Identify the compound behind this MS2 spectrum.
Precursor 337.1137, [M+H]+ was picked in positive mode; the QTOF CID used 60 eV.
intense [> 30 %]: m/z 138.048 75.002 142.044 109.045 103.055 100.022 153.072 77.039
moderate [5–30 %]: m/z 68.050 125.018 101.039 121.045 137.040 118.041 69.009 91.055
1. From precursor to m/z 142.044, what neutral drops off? C10H10FNO2
2. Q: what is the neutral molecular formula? C15H17FN4O2S
3. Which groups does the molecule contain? methoxy; urea; benzene ring; aryl fluoride
4. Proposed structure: COc1ccc(C(C)NC(=O)Nc2nnc(C3CC3)s2)cc1F
5. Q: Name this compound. 3-(5-cyclopropyl-1,3,4-thiadiazol-2-yl)-1-[1-(3-fluoro-4-methoxyphenyl)ethyl]urea
